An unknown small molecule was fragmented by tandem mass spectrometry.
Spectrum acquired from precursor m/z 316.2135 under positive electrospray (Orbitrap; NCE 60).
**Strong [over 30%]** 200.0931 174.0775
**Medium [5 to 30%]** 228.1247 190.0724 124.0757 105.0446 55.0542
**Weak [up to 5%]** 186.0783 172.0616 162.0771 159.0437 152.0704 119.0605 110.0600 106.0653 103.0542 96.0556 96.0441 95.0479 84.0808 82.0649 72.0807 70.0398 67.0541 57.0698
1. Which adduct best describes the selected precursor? [M+H]+
2. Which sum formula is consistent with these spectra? C17H25N5O
3. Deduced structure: COC1CCN(c2nnc(-c3ccccn3)n2CC(C)C)CC1
